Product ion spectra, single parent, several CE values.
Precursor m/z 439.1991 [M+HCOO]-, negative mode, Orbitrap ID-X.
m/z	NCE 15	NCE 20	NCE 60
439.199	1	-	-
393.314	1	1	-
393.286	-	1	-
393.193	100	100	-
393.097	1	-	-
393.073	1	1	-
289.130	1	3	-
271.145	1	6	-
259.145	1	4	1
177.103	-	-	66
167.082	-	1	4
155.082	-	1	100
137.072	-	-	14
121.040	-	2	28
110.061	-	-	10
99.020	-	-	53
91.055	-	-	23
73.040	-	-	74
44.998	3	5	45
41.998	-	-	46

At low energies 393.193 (C22H25N4O3-) dominates the spectrum; 155.082 (C7H11N2O2-) does so at high energies.
formula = C22H26N4O3
name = N-(2-phenylethyl)-2-{[1-(pyridine-4-carbonyl)piperidin-3-yl]formamido}acetamide
smiles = O=C(CNC(=O)C1CCCN(C(=O)c2ccncc2)C1)NCCc1ccccc1
